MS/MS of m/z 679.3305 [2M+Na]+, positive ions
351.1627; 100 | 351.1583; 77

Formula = C18H21FN4O
Precursor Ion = C36H42F2N8NaO2+
Instrument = Bruker timsTOF Pro 2
Collision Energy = 20 eV
Ccs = 255.2
